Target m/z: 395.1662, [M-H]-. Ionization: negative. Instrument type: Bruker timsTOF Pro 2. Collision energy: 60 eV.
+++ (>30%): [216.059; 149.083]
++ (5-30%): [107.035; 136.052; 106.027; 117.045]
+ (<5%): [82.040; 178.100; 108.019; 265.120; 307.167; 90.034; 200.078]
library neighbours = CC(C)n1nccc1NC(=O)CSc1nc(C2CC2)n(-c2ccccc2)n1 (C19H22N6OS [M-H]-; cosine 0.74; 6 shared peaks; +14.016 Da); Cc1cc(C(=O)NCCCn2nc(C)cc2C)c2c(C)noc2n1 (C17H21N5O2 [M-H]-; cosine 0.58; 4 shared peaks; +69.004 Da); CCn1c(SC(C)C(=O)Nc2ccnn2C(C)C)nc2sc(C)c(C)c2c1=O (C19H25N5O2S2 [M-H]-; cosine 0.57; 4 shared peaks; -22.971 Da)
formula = C20H24N6OS
precursor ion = C20H23N6OS-
smiles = CC(Sc1nc(C2CC2)n(-c2ccccc2)n1)C(=O)Nc1ccnn1C(C)C
name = 2-[(5-cyclopropyl-1-phenyl-1H-1,2,4-triazol-3-yl)sulfanyl]-N-[1-(propan-2-yl)-1H-pyrazol-5-yl]propanamide
